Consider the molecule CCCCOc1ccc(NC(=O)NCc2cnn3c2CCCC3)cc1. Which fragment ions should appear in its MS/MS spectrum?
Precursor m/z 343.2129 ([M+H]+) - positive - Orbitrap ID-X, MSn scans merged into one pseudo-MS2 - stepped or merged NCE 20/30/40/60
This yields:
51.0229 275
53.0385 457 C4H5+
80.0493 225 C5H6N+
81.0446 563 C4H5N2+
107.0602 673 C6H7N2+
123.0914 928 C7H11N2+
135.0915 999 C8H11N2+
343.2124 531 C19H27N4O2+
